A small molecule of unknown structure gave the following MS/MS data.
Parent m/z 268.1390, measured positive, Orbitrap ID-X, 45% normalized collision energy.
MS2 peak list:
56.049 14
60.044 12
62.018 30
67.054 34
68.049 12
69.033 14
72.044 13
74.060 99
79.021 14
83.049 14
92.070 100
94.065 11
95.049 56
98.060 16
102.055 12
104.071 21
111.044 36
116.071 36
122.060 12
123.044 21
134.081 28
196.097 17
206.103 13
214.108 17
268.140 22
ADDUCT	[M+H]+
NEUTRAL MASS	267.1318
PRECURSOR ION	C10H22NO7+
FRAGMENTS	214.108 C10H16NO4+; 134.081 C5H12NO3+; 123.044 C7H7O2+; 116.071 C5H10NO2+; 111.044 C6H7O2+; 104.071 C4H10NO2+; 92.070 C3H10NO2+; 74.060 C3H8NO+
FORMULA	C10H21NO7
RDBE	1
CLASS	Alcohols and polyols
GROUPS	alcohol; secondary amine
SMILES	OCC(CO)NC1CC(O)(CO)C(O)C(O)C1O
NAME	voglibose
